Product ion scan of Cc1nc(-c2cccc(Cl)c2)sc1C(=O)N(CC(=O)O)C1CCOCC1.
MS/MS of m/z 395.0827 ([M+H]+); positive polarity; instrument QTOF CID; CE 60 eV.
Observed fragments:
70.996 4
138.011 45
154.973 100
207.999 28
210.015 35
235.994 82
254.004 5
265.020 19
